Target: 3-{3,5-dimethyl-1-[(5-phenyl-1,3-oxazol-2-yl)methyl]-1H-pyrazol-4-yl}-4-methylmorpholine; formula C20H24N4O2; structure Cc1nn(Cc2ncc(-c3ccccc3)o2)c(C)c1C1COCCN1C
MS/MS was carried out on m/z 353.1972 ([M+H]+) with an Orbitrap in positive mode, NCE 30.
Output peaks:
158.0601 100 C10H8NO+
103.0542 18
195.1369 6
58.0651 5 C3H8N+
280.1453 4 C17H18N3O+
353.1975 3 C20H25N4O2+
123.0917 2 C7H11N2+
